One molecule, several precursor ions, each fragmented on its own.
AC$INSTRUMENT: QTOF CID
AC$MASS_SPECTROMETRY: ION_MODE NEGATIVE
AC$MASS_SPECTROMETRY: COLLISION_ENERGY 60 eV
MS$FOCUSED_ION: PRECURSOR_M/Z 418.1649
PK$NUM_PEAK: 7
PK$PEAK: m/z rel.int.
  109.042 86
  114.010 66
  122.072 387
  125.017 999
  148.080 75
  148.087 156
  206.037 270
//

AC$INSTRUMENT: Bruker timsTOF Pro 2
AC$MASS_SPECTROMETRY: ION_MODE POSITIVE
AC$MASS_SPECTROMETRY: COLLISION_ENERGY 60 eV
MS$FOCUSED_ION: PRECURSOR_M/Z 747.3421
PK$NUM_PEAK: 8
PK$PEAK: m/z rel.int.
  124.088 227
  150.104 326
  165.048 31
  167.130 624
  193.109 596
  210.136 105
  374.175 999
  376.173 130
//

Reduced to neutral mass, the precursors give 373.1667 from 418.1649 as [M+HCOO]-, 373.1674 from 747.3421 as [2M+H]+.
From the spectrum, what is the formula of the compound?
C19H24ClN5O
Major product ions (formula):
from the [M+HCOO]- precursor, 206.037 C11H9ClNO-, 148.087 C8H10N3-, 125.017 C7H6Cl-, 122.072 C6H8N3-
Putative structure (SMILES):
CC(NC(=O)NC1CCCc2ccc(Cl)cc21)c1nnc2n1CCCC2
